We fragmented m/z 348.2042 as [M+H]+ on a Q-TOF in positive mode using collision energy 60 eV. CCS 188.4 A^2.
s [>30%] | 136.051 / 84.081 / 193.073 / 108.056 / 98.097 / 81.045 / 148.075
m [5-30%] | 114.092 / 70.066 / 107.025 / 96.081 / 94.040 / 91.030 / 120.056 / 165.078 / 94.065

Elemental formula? C17H25N5O3
2D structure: Cn1c(=O)c2nc(CN3CCCC(OCC4CC4)C3)[nH]c2n(C)c1=O
